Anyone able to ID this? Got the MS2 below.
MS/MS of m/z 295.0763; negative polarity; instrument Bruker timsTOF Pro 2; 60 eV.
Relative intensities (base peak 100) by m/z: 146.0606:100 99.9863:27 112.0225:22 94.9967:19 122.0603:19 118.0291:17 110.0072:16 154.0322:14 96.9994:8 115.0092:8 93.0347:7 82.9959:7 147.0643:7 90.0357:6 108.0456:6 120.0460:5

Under [M-H]-, neutral M equals 295.0763 + 1.0073 = 296.0836 Da.
Candidates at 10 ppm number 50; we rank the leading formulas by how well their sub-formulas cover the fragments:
C13H16N2O4S +1.7 ppm, 100%
C8H11F3N6O3 -3.0 ppm, 100%
C9H15F2N4O3P -4.8 ppm, 100%
C11H13FN6OS -6.7 ppm, 100%
Fragment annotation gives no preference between C13H16N2O4S and C8H11F3N6O3; C13H16N2O4S is the formula (+1.7 ppm, RDBE 7).
Assigned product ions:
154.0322 C7H8NOS-, loss of C6H7NO3
112.0225 C5H6NS-, loss of C8H9NO4
110.0072 C5H4NS-, loss of C8H11NO4
96.9994 C4H3NS-, loss of C9H12NO4
94.9967 C5H3S-, loss of C8H12N2O4
Which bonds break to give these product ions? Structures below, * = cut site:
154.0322 *c1ccc(CNC(C)=O)s1
112.0225 *NCc1ccc(*)s1
110.0072 *NCc1ccc(*)s1
94.9967 *Cc1ccc(*)s1
This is (2R)-1-[5-(acetamidomethyl)thiophene-2-carbonyl]pyrrolidine-2-carboxylic acid (C13H16N2O4S): CC(=O)NCc1ccc(C(=O)N2CCCC2C(=O)O)s1
